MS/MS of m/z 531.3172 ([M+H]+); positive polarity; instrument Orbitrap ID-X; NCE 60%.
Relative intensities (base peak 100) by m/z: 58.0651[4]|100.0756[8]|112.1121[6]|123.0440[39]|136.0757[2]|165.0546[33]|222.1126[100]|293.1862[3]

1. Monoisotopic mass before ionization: 530.3104
2. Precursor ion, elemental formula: C28H43N4O6+
3. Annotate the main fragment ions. 222.1126 C12H16NO3+; 165.0546 C9H9O3+; 123.0440 C7H7O2+
4. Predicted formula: C28H42N4O6
5. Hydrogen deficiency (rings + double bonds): 10
6. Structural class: Benzenoids > Phenols
7. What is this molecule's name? Kukoamine A
8. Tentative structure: O=C(CCc1ccc(O)c(O)c1)NCCCNCCCCNCCCNC(=O)CCc1ccc(O)c(O)c1
